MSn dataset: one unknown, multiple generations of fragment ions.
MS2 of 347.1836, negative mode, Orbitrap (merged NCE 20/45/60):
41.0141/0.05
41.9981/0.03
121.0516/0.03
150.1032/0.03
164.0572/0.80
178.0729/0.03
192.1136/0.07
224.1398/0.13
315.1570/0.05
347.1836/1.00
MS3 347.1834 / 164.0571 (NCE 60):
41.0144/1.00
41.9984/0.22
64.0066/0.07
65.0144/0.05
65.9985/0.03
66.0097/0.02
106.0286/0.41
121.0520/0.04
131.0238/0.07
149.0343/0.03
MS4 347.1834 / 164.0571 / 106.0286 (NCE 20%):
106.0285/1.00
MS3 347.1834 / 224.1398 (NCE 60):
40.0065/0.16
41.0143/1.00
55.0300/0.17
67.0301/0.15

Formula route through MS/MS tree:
C16H23N6O3-, minus C10H17NO2 gives C6H6N5O-, minus C2H4NO gives C4H2N4-
Anyone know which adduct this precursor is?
[M-H]-
Which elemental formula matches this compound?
C16H24N6O3
Elucidated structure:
COC(=O)C1CCN(CCCNc2nc3c(cnn3C)c(=O)[nH]2)CC1
